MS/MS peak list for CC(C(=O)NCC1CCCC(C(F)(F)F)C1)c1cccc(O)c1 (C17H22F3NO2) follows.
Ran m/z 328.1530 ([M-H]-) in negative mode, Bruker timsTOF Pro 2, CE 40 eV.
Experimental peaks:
106.0425 0.064 (C7H6O-)
119.0502 0.157 (C8H7O-)
121.0654 1.000 (C8H9O-)
